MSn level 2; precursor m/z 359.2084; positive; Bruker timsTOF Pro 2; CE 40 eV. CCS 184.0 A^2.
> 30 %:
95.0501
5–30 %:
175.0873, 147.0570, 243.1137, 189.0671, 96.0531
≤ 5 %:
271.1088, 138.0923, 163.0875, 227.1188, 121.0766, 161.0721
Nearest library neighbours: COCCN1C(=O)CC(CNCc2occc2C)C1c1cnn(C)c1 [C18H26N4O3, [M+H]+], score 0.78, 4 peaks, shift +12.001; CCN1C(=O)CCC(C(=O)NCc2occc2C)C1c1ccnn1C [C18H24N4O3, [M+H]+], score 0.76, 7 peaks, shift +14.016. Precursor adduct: [M+H]+. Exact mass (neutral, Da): 358.2005. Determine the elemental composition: C19H26N4O3. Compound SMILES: CCN(Cc1occc1C)C(=O)C1CCC(=O)N(C)C1c1ccnn1C.
